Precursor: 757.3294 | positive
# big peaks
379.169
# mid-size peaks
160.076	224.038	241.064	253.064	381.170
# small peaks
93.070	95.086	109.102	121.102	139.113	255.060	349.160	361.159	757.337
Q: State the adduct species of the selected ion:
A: [2M+H]+
Q: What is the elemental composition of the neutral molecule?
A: C19H26N2O4S
Q: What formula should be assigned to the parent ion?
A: C38H53N4O8S2+
Q: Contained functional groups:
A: amide, sulfonamide, benzene ring, pyrrolidine
Q: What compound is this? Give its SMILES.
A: CC(=O)N1CCc2ccc(S(=O)(=O)N3CCC4(CCOCC4)C3C)cc21
Q: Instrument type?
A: Bruker timsTOF Pro 2
Q: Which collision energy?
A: 20/40/60 eV combined
Q: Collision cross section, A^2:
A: 262.4
